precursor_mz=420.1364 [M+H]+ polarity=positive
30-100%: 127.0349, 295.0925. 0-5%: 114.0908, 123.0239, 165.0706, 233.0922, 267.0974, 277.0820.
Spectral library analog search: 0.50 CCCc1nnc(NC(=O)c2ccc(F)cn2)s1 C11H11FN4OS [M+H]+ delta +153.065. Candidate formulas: C20H19F2N3O5 (-0.4 ppm), C21H20F3N3OS (+2.9 ppm), C19H22F4NO3P (+4.2 ppm), C31H17NO (-4.5 ppm); 96 CHNOPSFCl formulas within 5 ppm. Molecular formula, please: C20H19F2N3O5. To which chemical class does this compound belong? Pyridines and derivatives / Pyridinecarboxylic acids and derivatives. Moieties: amide; lactam; benzene ring; pyridine; aryl fluoride. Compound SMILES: n12cc(C(=O)NCc3ccc(F)cc3F)c(=O)c(O)c1C(=O)N1C(C)CCOC1C2. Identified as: Dolutegravir. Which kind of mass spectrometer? Orbitrap ID-X. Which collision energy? 45% (normalized).
